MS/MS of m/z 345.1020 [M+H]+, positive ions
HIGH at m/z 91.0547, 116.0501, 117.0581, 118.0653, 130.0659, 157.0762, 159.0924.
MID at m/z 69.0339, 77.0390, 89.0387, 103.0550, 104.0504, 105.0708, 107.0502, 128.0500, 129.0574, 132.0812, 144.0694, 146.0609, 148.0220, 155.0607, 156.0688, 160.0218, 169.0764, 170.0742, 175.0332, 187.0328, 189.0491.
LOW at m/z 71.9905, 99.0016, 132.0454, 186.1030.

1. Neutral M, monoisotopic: 344.0943
2. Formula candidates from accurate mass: C16H16N4O3S (+1.2 ppm), C13H15ClF2N6O (-4.9 ppm), C11H22FN2O5PS (-6.9 ppm), C18H14F2N2O3 (-7.3 ppm), C13H17ClF4N2O2 (+9.5 ppm); 94 CHNOPSFCl formulas within 10 ppm
3. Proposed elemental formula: C16H16N4O3S
4. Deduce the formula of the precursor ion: C16H17N4O3S+
5. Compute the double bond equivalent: 11
6. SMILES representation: Cc1ccccc1-n1ccnc1S(=O)(=O)Cc1noc(C2CC2)n1
7. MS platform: Bruker timsTOF Pro 2
8. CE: 60 eV
9. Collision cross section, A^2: 175.1
